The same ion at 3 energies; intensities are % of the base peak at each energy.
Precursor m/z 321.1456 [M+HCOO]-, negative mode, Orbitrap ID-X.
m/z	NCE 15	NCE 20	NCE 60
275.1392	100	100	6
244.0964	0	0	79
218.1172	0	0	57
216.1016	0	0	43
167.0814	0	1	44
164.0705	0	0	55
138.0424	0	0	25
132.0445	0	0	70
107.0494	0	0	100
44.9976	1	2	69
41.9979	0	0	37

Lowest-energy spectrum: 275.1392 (C15H19N2O3-) on top. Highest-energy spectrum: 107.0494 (C7H7O-) on top.
Question: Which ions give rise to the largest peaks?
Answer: 275.1392 C15H19N2O3-, 244.0964 C14H14NO3-, 218.1172 C13H16NO2-, 216.1016 C13H14NO2-, 167.0814 C8H11N2O2-, 164.0705 C9H10NO2-, 138.0424 C6H6N2O2-, 132.0445 C8H6NO-
Question: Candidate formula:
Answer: C15H20N2O3
Question: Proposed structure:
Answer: c1cc(C(=O)N2CCCCC2C(=O)NC)cc(O)c1C
